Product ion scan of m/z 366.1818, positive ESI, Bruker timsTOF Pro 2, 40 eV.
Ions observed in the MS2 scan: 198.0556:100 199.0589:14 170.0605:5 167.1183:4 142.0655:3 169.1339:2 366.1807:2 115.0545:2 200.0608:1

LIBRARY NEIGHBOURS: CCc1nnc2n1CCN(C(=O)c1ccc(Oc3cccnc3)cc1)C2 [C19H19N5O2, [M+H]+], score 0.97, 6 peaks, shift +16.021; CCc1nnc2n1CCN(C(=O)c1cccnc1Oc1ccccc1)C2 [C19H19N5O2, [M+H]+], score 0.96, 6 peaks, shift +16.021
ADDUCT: [M+H]+
CANDIDATE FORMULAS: C14H29ClN5O2P (-0.6 ppm), C21H23N3O3 (+1.6 ppm), C10H26ClF2N7O3 (-2.3 ppm), C11H21F6N7 (-4.8 ppm); 55 CHNOPSFCl formulas within 10 ppm
FORMULA: C21H23N3O3
PRECURSOR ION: C21H24N3O3+
SMILES: N1(C(=O)c2ncccc2Oc2ccccc2)CCC2(CCN(C)C2=O)CC1
